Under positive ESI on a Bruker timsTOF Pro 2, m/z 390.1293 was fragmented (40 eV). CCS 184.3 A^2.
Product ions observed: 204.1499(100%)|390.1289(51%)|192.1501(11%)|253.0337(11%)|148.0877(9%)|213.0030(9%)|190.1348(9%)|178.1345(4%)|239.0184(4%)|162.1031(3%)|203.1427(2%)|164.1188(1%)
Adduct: [M+H]+
Formula: C18H24BrN5
Groups: aniline nitrogen, pyridine, piperidine, aryl bromide
Smiles: Cc1cc(Br)cnc1N1CCCC(c2nnc3n2CCCCC3)C1
